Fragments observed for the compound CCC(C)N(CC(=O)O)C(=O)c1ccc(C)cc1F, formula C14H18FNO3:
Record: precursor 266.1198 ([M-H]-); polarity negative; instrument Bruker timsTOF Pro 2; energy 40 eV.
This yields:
+++ 30-100% at m/z 145.054 [C9H7NO-], 109.046 [C7H6F-], 89.040 [C7H5-].
++ 5-30% at m/z 146.062, 144.045 [C9H6NO-], 116.049.
+ 0-5% at m/z 173.085 [C11H11NO-], 163.042.
CCS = 165.1
